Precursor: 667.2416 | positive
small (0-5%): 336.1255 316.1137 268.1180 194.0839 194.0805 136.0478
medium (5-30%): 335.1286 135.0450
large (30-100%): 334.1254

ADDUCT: [2M+H]+
NEUTRAL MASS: 333.1176
FORMULA: C18H17F2NO3
RDBE: 10
SMILES: O=C(c1cccc(CO)c1)N1CC(O)CC1c1cc(F)ccc1F
INSTRUMENT: Bruker timsTOF Pro 2
COLLISION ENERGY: 40 eV
CCS: 240.5
